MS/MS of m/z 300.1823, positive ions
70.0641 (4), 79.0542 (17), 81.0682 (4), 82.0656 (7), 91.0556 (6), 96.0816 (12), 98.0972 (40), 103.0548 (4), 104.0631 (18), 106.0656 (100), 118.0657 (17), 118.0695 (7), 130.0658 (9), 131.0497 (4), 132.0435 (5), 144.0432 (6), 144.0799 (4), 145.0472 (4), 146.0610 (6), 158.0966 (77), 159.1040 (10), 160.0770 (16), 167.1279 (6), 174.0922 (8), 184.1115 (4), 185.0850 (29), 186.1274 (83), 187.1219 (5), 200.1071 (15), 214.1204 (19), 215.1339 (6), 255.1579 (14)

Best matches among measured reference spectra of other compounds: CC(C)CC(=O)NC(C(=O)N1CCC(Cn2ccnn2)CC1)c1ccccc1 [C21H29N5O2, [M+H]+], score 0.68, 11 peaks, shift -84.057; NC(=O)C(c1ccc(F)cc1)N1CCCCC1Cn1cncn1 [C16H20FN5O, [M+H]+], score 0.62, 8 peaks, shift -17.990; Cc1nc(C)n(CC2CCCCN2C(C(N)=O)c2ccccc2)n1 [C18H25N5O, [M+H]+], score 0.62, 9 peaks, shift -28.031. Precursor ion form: [M+H]+. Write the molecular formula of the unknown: C16H21N5O. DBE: 9. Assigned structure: C1CN(C(=O)C(N)c2ccccc2)CCC1Cn1ccnn1. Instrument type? Bruker timsTOF Pro 2. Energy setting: 40 eV. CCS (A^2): 166.0.
